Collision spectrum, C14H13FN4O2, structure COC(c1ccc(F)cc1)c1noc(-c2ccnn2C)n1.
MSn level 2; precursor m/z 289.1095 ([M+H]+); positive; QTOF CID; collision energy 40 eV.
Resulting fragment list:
m/z	интенсивность	отнесение
83.024	36	C3H3N2O+
91.054	10	C7H7+
95.029	9	C6H4F+
109.044	66	C7H6F+
111.061	12	C7H8F+
123.025	10	C7H4FO+
139.056	100	C8H8FO+
CCS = 172.2
